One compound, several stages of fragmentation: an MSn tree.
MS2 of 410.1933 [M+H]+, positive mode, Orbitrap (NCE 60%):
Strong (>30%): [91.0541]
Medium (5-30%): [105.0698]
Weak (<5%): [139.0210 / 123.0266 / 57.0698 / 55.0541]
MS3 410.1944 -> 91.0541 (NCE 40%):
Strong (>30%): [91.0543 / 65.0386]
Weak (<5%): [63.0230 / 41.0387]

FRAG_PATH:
C20H32N3O2S2+ -(C13H25N3O2S2)-> C7H7+
{"formula": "C20H31N3O2S2", "class": "Benzenoids > Benzene and substituted derivatives > Benzenesulfonamides", "smiles": "O=S(=O)(Nc1nncs1)c1ccc(CCCCCCCCCCCC)cc1"}
